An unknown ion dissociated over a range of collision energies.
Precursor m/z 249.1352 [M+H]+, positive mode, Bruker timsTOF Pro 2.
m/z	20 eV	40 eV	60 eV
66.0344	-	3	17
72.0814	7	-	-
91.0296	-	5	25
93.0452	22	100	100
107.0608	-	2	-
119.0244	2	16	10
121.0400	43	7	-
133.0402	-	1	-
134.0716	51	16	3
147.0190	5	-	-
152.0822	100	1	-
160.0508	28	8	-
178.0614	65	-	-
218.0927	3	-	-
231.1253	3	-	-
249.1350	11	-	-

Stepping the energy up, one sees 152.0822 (C7H10N3O+) lose its lead to 93.0452 (C5H5N2+).
Which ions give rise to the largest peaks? 178.0614 C8H8N3O2+; 160.0508 C8H6N3O+; 152.0822 C7H10N3O+; 134.0716 C7H8N3+; 121.0400 C6H5N2O+; 119.0244 C6H3N2O+; 93.0452 C5H5N2+; 91.0296 C5H3N2+. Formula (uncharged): C12H16N4O2. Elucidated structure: C=C(C)CNC(=O)Nc1cccc(C(=O)NC)n1.
